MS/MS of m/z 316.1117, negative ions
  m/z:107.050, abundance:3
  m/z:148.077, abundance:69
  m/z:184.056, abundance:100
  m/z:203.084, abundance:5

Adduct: [M-H]-
Neutral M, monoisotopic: 317.1198
Give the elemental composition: C16H19N3O2S
Write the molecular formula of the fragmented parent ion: C16H18N3O2S-
Which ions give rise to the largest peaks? 203.084 C11H11N2O2-; 184.056 C7H10N3OS-; 148.077 C9H10NO-; 107.050 C7H7O-
Loss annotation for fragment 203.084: C5H7NS
State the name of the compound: 1-(3,4-dihydro-2H-1-benzopyran-3-yl)-3-[(4,5-dimethyl-1,3-thiazol-2-yl)methyl]urea
Best-matching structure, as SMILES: Cc1nc(CNC(=O)NC2COc3ccccc3C2)sc1C
MS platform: Bruker timsTOF Pro 2
Collision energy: 20 eV
Collision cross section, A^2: 182.6
